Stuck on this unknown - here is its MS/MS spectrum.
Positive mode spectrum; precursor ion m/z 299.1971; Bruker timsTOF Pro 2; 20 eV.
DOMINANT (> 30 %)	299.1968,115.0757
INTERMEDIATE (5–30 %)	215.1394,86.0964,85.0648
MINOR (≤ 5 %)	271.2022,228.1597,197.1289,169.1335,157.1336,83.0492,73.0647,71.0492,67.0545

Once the [M+H]+ adduct is accounted for, M = 299.1971 - 1.0073 = 298.1898 Da.
Even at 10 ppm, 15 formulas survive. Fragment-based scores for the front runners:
C8H26N8O2S -0.4 ppm, 94%
C15H26N2O4 +1.9 ppm, 100%
C9H27N6O3P +5.4 ppm, 69%
On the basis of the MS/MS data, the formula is C15H26N2O4 (+1.9 ppm; 4 rings and double bonds).
Peak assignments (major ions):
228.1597 C12H22NO3+, loss of C3H5NO
215.1394 C10H19N2O3+, loss of C5H8O
169.1335 C9H17N2O+, loss of C6H10O3
157.1336 C8H17N2O+, loss of C7H10O3
115.0757 C6H11O2+, loss of C9H16N2O2
86.0964 C5H12N+, loss of C10H15NO4
85.0648 C5H9O+, loss of C10H18N2O3
Annotated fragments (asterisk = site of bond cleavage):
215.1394 *OCC(=O)N1C(C)C(=O)N(C)C(C)C1C
157.1336 *N1C(C)C(=O)N(C)C(C)C1C
115.0757 *COCC1CCCO1
86.0964 *C(C)C(C)N(*)C
Taken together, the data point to CC1C(C)N(C(=O)COCC2CCCO2)C(C)C(=O)N1C (C15H26N2O4).
